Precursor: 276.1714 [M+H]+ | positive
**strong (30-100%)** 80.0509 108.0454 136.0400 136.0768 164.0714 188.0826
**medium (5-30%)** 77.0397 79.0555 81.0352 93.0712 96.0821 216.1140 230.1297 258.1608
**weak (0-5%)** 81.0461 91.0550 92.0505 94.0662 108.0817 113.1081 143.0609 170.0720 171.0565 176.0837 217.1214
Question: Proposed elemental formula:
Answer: C15H21N3O2
Question: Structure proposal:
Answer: CCOc1cccc(CC(=O)N2CC3CCC3(N)C2)n1
Question: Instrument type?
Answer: Bruker timsTOF Pro 2
Question: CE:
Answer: 40 eV
Question: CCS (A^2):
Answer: 168.5
